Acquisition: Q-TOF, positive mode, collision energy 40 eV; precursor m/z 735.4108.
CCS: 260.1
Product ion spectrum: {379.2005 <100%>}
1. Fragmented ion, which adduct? [2M+Na]+
2. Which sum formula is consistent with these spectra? C21H28N2O3
3. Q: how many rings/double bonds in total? 9
